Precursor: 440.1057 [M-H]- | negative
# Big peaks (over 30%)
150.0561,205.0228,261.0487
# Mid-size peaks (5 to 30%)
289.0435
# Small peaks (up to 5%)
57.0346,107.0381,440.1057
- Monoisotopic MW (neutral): 441.1148
- Neutral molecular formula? C19H18F3N3O6
- Peak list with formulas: 261.0487 C10H8F3N2O3-, 205.0228 C7H4F3N2O2-, 150.0561 C8H8NO2-
- Write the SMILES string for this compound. CC(=O)Nc1ccc(OCC(C)(O)C(=O)Nc2ccc([N+](=O)[O-])c(C(F)(F)F)c2)cc1
- Which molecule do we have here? Andarine
- Instrument: Orbitrap ID-X
- CE: NCE 30
